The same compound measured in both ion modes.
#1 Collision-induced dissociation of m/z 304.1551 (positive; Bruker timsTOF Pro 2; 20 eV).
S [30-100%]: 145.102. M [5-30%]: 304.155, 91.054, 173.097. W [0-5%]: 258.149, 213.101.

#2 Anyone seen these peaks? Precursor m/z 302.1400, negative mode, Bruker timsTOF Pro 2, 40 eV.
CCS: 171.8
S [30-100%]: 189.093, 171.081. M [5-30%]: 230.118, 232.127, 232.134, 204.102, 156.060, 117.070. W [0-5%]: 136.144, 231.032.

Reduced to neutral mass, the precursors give 303.1478 from 304.1551 as [M+H]+; 303.1473 from 302.1400 as [M-H]-.
Question: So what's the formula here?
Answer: C17H21NO4
Question: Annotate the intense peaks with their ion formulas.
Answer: from the [M-H]- precursor, 232.134 C14H18NO2-, 230.118 C14H16NO2-, 204.102 C12H14NO2-, 189.093 C12H13O2-, 171.081 C12H11O-
Question: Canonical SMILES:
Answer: c1(CC2(C(=O)N3CCOC(C(=O)O)C3)CCC2)ccccc1
